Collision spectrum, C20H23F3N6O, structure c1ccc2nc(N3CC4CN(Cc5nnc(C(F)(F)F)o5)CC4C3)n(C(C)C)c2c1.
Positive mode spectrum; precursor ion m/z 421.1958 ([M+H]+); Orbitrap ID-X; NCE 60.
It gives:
over 30% | 108.0803 [C7H10N+]
5 to 30% | 58.0648 [C3H8N+]; 146.0709 [C8H8N3+]
up to 5% | 96.0803 [C6H10N+]; 160.0866 [C9H10N3+]; 188.1178 [C11H14N3+]; 227.1288 [C13H15N4+]; 241.1446 [C14H17N4+]; 379.1485 [C17H18F3N6O+]
